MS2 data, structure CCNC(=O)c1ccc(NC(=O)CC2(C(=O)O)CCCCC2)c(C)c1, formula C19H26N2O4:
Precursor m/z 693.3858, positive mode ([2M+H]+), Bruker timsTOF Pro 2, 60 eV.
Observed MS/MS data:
<peak mz="301.193" i="999"/>
<peak mz="179.119" i="193"/>
<peak mz="134.060" i="174"/>
<peak mz="205.098" i="173"/>
<peak mz="230.155" i="127"/>
<peak mz="256.134" i="34"/>
<peak mz="258.152" i="26"/>
Collision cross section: 254.4
